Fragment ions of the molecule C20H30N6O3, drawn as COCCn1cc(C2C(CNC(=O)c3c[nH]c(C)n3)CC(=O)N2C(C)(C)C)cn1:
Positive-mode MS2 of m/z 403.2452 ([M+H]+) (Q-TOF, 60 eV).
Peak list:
# +++ [30-100%]
109.041 [C5H5N2O+]
# ++ [5-30%]
96.045 [C5H6NO+] / 104.050 / 118.066 [C8H8N+] / 119.061 [C7H7N2+] / 132.068 [C8H8N2+] / 133.077 [C8H9N2+] / 145.077 [C9H9N2+] / 165.103 [C9H13N2O+] / 177.103 [C10H13N2O+] / 190.098 [C10H12N3O+] / 222.125 [C11H16N3O2+]
